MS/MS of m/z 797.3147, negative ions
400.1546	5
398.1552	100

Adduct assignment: [2M-H]-. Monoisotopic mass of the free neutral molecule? 399.1617. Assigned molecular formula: C21H25N3O3S. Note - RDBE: 11. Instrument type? Bruker timsTOF Pro 2. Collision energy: 20 eV. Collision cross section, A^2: 274.2.
